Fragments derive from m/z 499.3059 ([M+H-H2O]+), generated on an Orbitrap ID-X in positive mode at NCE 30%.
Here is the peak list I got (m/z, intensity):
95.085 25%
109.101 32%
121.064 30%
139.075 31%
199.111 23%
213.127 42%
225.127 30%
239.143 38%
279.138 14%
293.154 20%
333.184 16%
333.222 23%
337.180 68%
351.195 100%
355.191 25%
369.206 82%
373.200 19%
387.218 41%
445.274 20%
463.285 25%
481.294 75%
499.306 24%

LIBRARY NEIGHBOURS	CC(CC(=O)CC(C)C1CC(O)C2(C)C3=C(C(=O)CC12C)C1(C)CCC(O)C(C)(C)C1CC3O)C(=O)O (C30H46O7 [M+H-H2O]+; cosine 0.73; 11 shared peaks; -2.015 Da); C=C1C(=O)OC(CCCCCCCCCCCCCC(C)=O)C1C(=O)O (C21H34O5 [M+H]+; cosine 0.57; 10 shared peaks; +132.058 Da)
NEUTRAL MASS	516.3087
FORMULA	C30H44O7
FRAGMENTS	481.294 C30H41O5+, 387.218 C23H31O5+, 369.206 C23H29O4+, 351.195 C23H27O3+, 337.180 C22H25O3+, 239.143 C17H19O+, 213.127 C15H17O+, 109.101 C8H13+
CLASS	Prenol lipids
NP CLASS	Terpenoids; Triterpenoids; Lanostane, Tirucallane and Euphane triterpenoids
GROUPS	carboxylic acid; ketone; alcohol; steroid-type tetracycle
SMILES	CC(CC(=O)CC(C)C1CC(=O)C2(C)C3=C(C(=O)CC12C)C1(C)CCC(O)C(C)(C)C1CC3O)C(=O)O
NAME	Ganoderic acid B
MAIN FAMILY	Ganodermataceae
